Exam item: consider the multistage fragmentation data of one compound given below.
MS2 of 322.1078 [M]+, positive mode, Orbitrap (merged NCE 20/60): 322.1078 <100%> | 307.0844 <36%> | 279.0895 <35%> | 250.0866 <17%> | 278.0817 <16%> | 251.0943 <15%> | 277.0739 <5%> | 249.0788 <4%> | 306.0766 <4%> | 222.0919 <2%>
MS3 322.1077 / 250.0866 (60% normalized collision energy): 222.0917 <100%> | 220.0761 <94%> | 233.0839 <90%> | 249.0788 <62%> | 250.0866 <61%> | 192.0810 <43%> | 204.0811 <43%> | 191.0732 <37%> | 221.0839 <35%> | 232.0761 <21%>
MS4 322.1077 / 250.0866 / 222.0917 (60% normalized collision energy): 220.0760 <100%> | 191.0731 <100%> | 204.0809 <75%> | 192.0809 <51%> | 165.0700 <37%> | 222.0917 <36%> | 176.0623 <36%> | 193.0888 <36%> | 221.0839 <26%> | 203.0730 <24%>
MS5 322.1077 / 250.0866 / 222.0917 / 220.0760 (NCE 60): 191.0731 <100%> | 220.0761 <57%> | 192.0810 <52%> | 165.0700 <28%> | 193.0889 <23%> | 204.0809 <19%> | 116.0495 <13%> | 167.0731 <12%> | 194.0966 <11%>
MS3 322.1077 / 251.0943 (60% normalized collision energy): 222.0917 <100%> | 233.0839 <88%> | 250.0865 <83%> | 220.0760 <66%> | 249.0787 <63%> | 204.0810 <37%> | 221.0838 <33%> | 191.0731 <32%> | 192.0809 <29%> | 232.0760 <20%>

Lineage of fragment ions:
C19H16NO4+, minus C3H4O2 gives C16H12NO2+, minus CO gives C15H12NO+, minus H2 gives C15H10NO+
C19H16NO4+, minus C3H3O2 gives C16H13NO2+
Which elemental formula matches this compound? C19H16NO4+. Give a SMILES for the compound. COc1cc2c(cc1O)CC[n+]1cc3c4c(ccc3cc1-2)OCO4. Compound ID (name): Groenlandicine. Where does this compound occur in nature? Coptis trifolia, Coptis japonica.
